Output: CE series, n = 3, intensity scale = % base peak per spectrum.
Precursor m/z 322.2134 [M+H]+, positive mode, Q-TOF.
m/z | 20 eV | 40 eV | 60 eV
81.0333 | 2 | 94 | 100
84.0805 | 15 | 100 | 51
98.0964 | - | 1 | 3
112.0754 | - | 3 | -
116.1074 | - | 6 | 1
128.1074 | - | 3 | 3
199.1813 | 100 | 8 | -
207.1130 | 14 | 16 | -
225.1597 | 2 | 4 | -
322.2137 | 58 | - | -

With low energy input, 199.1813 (C11H23N2O+) is the prominent product ion; with high energy input, 81.0333 (C5H5O+) is.
FRAGMENTS	207.1130 C11H15N2O2+; 199.1813 C11H23N2O+; 84.0805 C5H10N+; 81.0333 C5H5O+
FORMULA	C17H27N3O3
SMILES	N1(C(=O)NCc2ccco2)CCCC1CN1CC(C)OC(C)C1
NAME	2-[(2,6-dimethylmorpholin-4-yl)methyl]-N-[(furan-2-yl)methyl]pyrrolidine-1-carboxamide
